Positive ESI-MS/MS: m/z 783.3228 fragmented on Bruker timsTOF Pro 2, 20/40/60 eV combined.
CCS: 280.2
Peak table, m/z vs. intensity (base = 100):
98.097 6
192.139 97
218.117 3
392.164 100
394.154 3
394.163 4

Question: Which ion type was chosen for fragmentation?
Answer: [2M+H]+
Question: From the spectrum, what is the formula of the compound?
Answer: C19H25N3O4S
Question: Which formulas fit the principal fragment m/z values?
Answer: 392.164 C19H26N3O4S+, 192.139 C12H18NO+, 98.097 C6H12N+
Question: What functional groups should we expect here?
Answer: amide; sulfonamide; benzene ring; piperidine
Question: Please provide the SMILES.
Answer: Cc1[nH]c(C(=O)N2CCC(COc3ccccc3)CC2)c(C)c1S(N)(=O)=O
